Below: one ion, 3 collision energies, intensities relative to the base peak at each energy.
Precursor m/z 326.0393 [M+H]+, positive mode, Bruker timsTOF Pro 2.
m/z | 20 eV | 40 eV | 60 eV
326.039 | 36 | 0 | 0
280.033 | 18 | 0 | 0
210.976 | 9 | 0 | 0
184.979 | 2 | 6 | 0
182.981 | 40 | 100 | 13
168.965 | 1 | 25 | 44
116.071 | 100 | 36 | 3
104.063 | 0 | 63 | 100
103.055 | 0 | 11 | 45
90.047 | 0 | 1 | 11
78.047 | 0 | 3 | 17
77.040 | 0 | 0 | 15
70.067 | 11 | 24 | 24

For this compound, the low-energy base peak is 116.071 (C5H10NO2+) and the high-energy base peak is 104.063 (C8H8+).
What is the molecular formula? C14H16BrNO3
In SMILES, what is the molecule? O=C(O)C1CCCN1C(=O)CCc1ccccc1Br
What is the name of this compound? (2R)-1-[3-(2-bromophenyl)propanoyl]pyrrolidine-2-carboxylic acid
